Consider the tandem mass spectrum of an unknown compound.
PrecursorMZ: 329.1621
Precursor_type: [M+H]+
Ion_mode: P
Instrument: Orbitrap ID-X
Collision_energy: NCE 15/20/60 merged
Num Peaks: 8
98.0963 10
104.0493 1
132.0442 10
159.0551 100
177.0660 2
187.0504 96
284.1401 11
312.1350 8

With [M+H]+ as the ion type, we get M = 329.1621 - 1.0073 = 328.1548.
My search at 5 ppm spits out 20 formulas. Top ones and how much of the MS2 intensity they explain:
C10H20N10OS +1.8 ppm, 99%
C9H22ClFN8O2 +3.0 ppm, 52%
C15H17FN8 -3.6 ppm, 47%
C17H20N4O3 +3.9 ppm, 100%
C17H20F4N2 -4.4 ppm, 47%
Candidate C17H20N4O3 preferred (+3.9 ppm, RDBE 10); candidates such as C10H20N10OS achieve the same coverage only with more heteroatom kinds.
Taking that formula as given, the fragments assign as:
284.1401 C16H18N3O2+, loss of formamide (or NH3 + CO) (CH3NO)
187.0504 C10H7N2O2+, loss of C7H14N2O
159.0551 C9H7N2O+, loss of C8H14N2O2
132.0442 C8H6NO+, loss of C9H15N3O2
98.0963 C6H12N+, loss of C11H9N3O3
Solution: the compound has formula C17H20N4O3 and SMILES NC(=O)C1(NC(=O)Cn2ncc3ccccc3c2=O)CCCCC1.
